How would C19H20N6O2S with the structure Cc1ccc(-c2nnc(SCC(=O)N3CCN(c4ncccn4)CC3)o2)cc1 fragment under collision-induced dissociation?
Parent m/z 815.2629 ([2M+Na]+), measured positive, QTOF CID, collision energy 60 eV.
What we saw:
140.0474: 54
259.0625: 426 <C10H12N4NaOS+>
304.0655: 22
419.1262: 1000 <C19H20N6NaO2S+>
CCS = 283.8
